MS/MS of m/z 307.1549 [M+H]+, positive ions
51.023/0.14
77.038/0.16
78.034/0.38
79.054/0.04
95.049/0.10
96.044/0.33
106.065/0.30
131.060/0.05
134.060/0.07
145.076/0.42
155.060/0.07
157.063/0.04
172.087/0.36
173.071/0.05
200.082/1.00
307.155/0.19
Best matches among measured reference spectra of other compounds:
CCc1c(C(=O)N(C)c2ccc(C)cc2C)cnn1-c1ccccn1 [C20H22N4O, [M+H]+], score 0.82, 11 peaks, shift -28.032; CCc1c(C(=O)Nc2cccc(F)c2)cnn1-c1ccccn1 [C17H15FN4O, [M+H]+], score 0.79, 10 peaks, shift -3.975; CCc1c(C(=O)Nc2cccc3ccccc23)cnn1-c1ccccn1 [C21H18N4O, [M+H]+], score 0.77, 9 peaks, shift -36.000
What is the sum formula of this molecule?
C18H18N4O
To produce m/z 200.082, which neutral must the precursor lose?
C7H9N
Equivalents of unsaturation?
12
SMILES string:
CCc1c(C(=O)N(C)c2ccccc2)cnn1-c1ccccn1
Instrument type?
Orbitrap ID-X, MSn scans merged into one pseudo-MS2
Energy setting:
stepped or merged NCE 20/30/40/45/60
